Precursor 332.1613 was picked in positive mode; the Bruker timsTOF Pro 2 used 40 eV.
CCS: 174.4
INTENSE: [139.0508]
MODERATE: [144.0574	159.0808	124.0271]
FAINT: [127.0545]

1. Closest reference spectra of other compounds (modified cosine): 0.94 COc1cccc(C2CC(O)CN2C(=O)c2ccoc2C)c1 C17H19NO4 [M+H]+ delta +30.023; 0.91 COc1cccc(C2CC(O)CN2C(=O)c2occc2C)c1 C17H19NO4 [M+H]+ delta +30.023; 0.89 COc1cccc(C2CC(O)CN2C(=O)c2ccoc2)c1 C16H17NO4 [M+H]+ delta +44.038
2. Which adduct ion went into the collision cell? [M+H]+
3. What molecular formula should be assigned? C17H21N3O4
4. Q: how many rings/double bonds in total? 9
5. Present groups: amide; alcohol; methoxy; benzene ring; pyrrolidine; pyrazole
6. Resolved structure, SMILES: COc1cccc(C2CC(O)CN2C(=O)c2cc(OC)n(C)n2)c1
